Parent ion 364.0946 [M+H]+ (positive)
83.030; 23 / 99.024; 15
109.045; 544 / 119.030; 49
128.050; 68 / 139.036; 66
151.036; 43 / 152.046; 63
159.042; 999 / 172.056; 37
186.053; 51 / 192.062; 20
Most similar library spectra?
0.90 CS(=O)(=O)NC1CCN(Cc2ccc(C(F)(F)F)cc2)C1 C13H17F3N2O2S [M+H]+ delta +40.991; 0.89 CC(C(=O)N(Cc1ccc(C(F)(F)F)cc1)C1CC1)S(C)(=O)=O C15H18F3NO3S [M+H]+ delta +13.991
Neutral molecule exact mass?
363.0864
Anyone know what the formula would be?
C14H16F3N3O3S
Composition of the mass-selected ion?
C14H17F3N3O3S+
Peak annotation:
159.042 C8H6F3+, 109.045 C7H6F+
Loss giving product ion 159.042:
C6H11N3O3S
What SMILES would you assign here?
n1nc(CO)n(CCC)c1S(=O)(=O)Cc1ccccc1C(F)(F)F
MS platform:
Bruker timsTOF Pro 2
Which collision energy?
60 eV
CCS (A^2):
172.4
